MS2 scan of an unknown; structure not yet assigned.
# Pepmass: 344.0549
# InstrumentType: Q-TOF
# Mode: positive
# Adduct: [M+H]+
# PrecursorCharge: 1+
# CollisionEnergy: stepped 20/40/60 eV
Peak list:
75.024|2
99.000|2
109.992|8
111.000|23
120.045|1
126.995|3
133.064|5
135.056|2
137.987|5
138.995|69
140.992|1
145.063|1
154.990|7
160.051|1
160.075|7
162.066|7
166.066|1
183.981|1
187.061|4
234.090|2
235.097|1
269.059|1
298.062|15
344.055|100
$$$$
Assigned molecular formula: C15H10ClN5O3. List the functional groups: amide, nitro, benzene ring, aryl chloride. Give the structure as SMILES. O=C(Nc1ccc(-c2nnc[nH]2)cc1)c1cc(Cl)cc([N+](=O)[O-])c1.
